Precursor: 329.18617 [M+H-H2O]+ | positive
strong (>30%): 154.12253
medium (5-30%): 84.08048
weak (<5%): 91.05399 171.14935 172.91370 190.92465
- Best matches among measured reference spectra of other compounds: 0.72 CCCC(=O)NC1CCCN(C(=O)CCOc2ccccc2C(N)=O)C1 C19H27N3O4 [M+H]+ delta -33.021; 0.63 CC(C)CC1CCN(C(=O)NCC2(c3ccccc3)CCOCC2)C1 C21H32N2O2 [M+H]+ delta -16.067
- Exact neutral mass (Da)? 346.1893
- Formulas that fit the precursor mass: C19H26N2O4 (+0.6 ppm), C17H28F2N2OS (+1.2 ppm), C16H30ClF3O2 (+2.4 ppm), C15H30F3O3P (+2.9 ppm); 21 CHNOPSFCl formulas within 5 ppm
- Elemental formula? C19H26N2O4
- Substructures: carboxylic acid, amide, benzene ring, piperidine
- Structure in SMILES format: CC(C)C(=O)NC1CCCN(C(=O)CCc2ccccc2C(=O)O)C1
- MS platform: Orbitrap ID-X
- Which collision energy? 30% (normalized)
